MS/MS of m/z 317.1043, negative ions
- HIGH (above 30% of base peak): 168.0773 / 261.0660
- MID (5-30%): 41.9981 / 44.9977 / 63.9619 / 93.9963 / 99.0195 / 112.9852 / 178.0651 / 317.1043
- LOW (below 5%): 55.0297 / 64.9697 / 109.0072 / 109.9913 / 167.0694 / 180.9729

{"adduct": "[M-H]-", "neutral_mass": "318.1110", "formula": "C10H18N6O4S", "fragments": "168.0773 C7H10N3O2-; 63.9619 O2S-; 41.9981 CNO-", "smiles": "O=S(=O)(NC)N1CCN(C(=O)Cn2ncn(C)c2=O)CC1", "instrument": "Orbitrap ID-X", "collision_energy": "merged NCE 15/20/60"}
